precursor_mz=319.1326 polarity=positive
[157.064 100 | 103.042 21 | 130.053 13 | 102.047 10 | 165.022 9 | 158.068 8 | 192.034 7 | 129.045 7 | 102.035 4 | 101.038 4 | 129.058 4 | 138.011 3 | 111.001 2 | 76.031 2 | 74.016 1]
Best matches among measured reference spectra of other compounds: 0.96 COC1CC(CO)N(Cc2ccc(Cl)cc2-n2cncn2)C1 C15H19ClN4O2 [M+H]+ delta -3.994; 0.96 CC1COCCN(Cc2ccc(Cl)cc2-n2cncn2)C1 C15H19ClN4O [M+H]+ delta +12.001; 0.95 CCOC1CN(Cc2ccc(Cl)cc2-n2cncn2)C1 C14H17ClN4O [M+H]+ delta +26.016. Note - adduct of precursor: [M+H]+. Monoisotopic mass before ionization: 318.1247. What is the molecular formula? C16H19ClN4O. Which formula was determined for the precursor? C16H20ClN4O+. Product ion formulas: 192.034 C9H7ClN3+; 129.058 C9H7N+; 129.045 C8H5N2+; 103.042 C7H5N+; 102.035 C7H4N+. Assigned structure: Clc1ccc(CN2CC(C3CCOC3)C2)c(-n2cncn2)c1. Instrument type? Bruker timsTOF Pro 2. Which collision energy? 60 eV. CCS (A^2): 175.8.
